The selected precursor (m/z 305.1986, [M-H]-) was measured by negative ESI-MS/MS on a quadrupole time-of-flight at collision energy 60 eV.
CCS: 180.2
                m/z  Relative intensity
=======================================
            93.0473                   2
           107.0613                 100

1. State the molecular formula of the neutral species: C16H26N4O2
2. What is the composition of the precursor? C16H25N4O2-
3. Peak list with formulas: 107.0613 C6H7N2-
4. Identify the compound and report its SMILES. Cc1cnccc1NC(=O)NCCCN1CC(C)OC(C)C1
